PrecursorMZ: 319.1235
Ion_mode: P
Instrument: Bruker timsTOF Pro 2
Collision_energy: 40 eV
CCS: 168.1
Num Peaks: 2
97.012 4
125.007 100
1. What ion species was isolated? [M+H]+
2. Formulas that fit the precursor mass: C10H13F3N8O (-0.7 ppm), C12H16F6N2O (-1.4 ppm), C13H23N2O3PS (-1.5 ppm), C15H18N4O2S (+3.7 ppm), C12H16F2N4O4 (+7.1 ppm); 58 CHNOPSFCl formulas within 10 ppm
3. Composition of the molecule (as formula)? C15H18N4O2S
4. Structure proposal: COc1ccnc(N2CCN(C(=O)c3sccc3C)CC2)n1
5. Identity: 4-methoxy-2-[4-(3-methylthiophene-2-carbonyl)piperazin-1-yl]pyrimidine
